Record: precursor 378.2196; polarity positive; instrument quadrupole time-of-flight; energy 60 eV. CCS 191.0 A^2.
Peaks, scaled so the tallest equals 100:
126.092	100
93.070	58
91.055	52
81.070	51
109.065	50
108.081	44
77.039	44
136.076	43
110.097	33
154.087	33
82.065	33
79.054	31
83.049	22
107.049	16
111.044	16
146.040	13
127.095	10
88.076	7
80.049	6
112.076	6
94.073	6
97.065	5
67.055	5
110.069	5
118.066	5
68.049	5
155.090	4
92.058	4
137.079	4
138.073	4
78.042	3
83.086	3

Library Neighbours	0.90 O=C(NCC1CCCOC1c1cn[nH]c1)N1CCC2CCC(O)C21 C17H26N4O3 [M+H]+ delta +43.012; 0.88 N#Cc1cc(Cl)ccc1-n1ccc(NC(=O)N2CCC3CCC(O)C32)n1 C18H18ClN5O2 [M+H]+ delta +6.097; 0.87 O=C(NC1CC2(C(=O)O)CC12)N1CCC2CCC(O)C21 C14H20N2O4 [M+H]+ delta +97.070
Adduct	[M+H]+
Candidate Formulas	C20H28FN3O3 (+2.3 ppm), C17H33Cl2N5 (+2.7 ppm), C13H25F2N9O2 (+6.4 ppm), C15H26F3N7O (-7.3 ppm); 43 CHNOPSFCl formulas within 10 ppm
Formula	C20H28FN3O3
Fragments	126.092 C7H12NO+, 93.070 C7H9+, 91.055 C7H7+
Diagnostic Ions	91.055 = benzyl/tropylium, 77.039 = phenyl
Smiles	C1(O)CCC2CCN(C(=O)NCC(c3ccc(F)cc3)N3CCOCC3)C12
